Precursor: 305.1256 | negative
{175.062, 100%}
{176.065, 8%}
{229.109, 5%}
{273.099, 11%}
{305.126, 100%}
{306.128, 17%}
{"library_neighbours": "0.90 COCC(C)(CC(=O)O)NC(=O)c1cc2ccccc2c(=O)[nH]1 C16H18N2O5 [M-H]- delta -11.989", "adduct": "[M-H]-", "candidate_formulas": "C14H18N4O4 (+0.2 ppm), C15H14N8 (-4.1 ppm), C9H18F4N4O3 (+4.5 ppm), C14H21ClF2N2O (+6.0 ppm); 28 CHNOPSFCl formulas within 10 ppm", "formula": "C14H18N4O4", "fragments": "273.099 C13H13N4O3-, 229.109 C12H13N4O-, 175.062 C8H7N4O-", "smiles": "COCC(C)(CC(=O)O)NC(=O)c1ccc2c(c1)nnn2C", "instrument": "Bruker timsTOF Pro 2", "collision_energy": "20/40/60 eV combined", "ccs": "189.5"}
